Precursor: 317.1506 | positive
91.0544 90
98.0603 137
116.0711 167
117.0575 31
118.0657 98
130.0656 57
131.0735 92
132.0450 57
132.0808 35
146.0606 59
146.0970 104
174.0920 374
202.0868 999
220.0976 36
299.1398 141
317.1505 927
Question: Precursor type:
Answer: [M+H]+
Question: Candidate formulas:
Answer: C14H27ClF2OS (-1.9 ppm), C8H22FN6O4P (+2.9 ppm), C17H20N2O4 (+3.2 ppm), C14H24N2O4S (-7.4 ppm), C7H22Cl2N10 (+8.6 ppm); 46 CHNOPSFCl formulas within 10 ppm
Question: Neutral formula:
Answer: C17H20N2O4
Question: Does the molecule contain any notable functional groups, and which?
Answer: carboxylic acid; amide; lactam; benzene ring; pyrrolidine
Question: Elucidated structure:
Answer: Cc1ccc(N2CCC(C(=O)N3CCC(C(=O)O)C3)C2=O)cc1
Question: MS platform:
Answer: Bruker timsTOF Pro 2
Question: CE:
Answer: stepped 20/40/60 eV
Question: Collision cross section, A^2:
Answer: 176.3
